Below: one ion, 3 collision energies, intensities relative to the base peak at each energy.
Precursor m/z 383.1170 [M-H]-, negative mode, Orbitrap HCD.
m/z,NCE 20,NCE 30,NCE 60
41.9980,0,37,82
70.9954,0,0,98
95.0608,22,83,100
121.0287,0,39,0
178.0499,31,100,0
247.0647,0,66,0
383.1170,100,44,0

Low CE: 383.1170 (C19H19N4O3S-) most intense. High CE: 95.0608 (C5H7N2-) most intense.
Q: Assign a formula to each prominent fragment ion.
247.0647 C11H11N4OS-; 95.0608 C5H7N2-; 41.9980 CNO-
Formula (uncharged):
C19H20N4O3S
Structure, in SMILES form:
C(Cc1csc(-n2nc(C)cc2C)n1)NC(=O)c1ccc(C(=O)OC)cc1
